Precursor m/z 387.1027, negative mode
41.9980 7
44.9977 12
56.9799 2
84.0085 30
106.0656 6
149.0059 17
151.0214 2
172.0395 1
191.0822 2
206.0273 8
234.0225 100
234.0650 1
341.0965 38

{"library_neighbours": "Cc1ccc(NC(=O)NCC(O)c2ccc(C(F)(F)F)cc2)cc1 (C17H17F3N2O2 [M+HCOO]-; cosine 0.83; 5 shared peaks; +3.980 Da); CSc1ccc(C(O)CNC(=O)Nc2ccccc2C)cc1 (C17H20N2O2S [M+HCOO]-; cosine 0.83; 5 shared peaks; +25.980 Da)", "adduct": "[M+HCOO]-", "candidate_formulas": "C13H21F2O6P (+0.3 ppm), C18H16ClFN4 (-0.7 ppm), C16H12F2N6O (+1.3 ppm), C18H18N2O3S (+2.0 ppm), C16H23O4PS (-2.8 ppm); 43 CHNOPSFCl formulas within 5 ppm", "formula": "C18H18N2O3S", "neutral_losses": "CH2O2 (formic acid from the adduct) to 341.0965", "rdbe": "11", "smiles": "c1(-c2ccc(C(O)CNC(=O)Nc3ccccc3C)s2)ccco1", "instrument": "Orbitrap ID-X", "collision_energy": "stepped or merged NCE 15/20/60"}
